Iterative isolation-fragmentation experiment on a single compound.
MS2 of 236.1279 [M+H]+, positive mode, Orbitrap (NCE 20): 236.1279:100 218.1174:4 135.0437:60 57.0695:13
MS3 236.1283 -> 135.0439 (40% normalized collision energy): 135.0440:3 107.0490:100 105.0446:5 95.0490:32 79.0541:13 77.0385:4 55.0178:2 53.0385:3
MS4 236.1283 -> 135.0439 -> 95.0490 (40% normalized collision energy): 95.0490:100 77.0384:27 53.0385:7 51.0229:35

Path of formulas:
C13H18NO3+ -(C5H11NO)-> C8H7O2+ -(C2O)-> C6H7O+
Composition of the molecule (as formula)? C13H17NO3. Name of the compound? 4-[(2,2-DIMETHYLPROPANAMIDO)METHYL]BENZOIC ACID. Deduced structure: CC(C)(C)C(=O)NCc1ccc(C(=O)O)cc1.
